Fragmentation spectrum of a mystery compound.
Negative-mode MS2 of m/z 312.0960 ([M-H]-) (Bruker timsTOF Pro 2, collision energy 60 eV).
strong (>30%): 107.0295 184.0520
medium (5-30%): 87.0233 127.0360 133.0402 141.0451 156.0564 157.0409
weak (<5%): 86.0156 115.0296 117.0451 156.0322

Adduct [M-H]- -> M = 312.0960 + 1.0073 = 313.1033 Da
Mass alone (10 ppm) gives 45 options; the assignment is C17H13F2N3O, error +1.9 ppm, RDBE 12.
The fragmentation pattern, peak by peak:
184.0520 C10H6N3O-, loss of C7H6F2
141.0451 C9H5N2-, loss of C8H7F2NO
127.0360 C7H5F2-, loss of C10H7N3O
107.0295 C7H4F-, loss of C10H8FN3O
87.0233 C7H3-, loss of C10H9F2N3O
Bond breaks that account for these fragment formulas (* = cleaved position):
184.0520 *C(=O)Nc1ccccc1-c1ncc[nH]1
141.0451 *c1ccccc1-c1ncc[nH]1
127.0360 *c1cc(F)c(C)cc1F
The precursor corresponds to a C17H13F2N3O species with structure Cc1cc(F)c(C(=O)Nc2ccccc2-c2ncc[nH]2)cc1F.
